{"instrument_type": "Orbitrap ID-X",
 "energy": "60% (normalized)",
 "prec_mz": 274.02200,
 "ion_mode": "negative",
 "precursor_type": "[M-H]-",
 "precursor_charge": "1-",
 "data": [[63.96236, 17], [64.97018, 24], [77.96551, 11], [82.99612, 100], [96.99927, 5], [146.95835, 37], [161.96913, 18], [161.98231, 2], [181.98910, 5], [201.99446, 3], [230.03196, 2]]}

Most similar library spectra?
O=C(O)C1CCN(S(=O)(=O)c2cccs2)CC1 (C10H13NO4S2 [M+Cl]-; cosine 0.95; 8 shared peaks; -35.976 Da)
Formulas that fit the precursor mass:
C9H11FN3O2PS (-0.3 ppm), C7H14FNO5S2 (-1.7 ppm), C10H13NO4S2 (+2.5 ppm); 18 CHNOPSFCl formulas within 5 ppm
Best-fit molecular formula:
C10H13NO4S2
Peak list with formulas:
146.95835 C4H3O2S2-, 82.99612 C4H3S-, 64.97018 HO2S-
Predicted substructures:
carboxylic acid, sulfonamide, piperidine, thiophene
In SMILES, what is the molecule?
O=C(O)C1CCCN(S(=O)(=O)c2cccs2)C1
